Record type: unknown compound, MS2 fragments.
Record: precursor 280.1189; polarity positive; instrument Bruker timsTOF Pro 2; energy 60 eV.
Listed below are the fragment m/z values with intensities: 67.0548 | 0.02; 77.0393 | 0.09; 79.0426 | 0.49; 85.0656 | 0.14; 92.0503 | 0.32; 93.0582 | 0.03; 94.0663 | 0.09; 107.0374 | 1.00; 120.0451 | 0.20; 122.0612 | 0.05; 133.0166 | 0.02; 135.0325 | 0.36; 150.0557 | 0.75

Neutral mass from [M+H]+: 280.1189 - 1.0073 = 279.1116 Da.
Entry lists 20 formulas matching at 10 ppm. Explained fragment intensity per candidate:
C14H17NO5 +3.4 ppm, 100%
C12H14FN5O2 -5.5 ppm, 100%
C13H18N3O2P -7.3 ppm, 100%
Candidate C14H17NO5 preferred (+3.4 ppm, RDBE 7); candidates such as C12H14FN5O2 achieve the same coverage only with more heteroatom kinds.
Given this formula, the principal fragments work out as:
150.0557 C8H8NO2+, loss of C6H10O3
135.0325 C7H5NO2+, loss of C7H13O3
120.0451 C7H6NO+, loss of C7H12O4
107.0374 C6H5NO+, loss of C8H13O4
92.0503 C6H6N+, loss of C8H12O5
85.0656 C5H9O+, loss of C9H9NO4
79.0426 C5H5N+, loss of C9H13O5
Possible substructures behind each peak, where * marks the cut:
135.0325 *Nc1ccc(C(=O)O)c(*)c1
120.0451 *Nc1ccc(*)c(OC)c1
85.0656 *C1CCC(C)O1
Answer: C14H17NO5, COc1cc(NC(=O)C2CCC(C)O2)ccc1C(=O)O
